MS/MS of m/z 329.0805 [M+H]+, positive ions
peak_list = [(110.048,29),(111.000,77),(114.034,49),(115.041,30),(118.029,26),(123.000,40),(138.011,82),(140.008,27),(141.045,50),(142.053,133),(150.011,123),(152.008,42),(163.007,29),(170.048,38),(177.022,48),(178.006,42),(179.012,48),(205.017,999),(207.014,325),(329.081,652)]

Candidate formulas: C11H16ClF3N4S (-1.2 ppm), C16H13ClN4O2 (+1.6 ppm), C16H12F4O3 (+2.9 ppm), C15H17ClO6 (+5.7 ppm); 92 CHNOPSFCl formulas within 10 ppm. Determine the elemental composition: C16H13ClN4O2. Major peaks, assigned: 205.017 C10H6ClN2O+, 177.022 C9H6ClN2+, 142.053 C9H6N2+, 141.045 C9H5N2+, 111.000 C6H4Cl+. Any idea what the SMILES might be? COc1ncccc1NC(=O)c1cnn(-c2ccccc2Cl)c1. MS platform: Bruker timsTOF Pro 2. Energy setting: 20/40/60 eV combined. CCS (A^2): 182.9.
